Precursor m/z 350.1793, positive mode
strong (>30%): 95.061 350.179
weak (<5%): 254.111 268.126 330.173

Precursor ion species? [M+H]+
Neutral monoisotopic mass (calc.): 349.1714
Deduce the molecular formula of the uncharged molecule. C17H21F2N5O
Enter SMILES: CN(CC1CC(F)CN1Cc1ccnn1C)C(=O)c1ccncc1F
Which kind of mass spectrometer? Bruker timsTOF Pro 2
CE: 20 eV
Collision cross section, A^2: 177.4
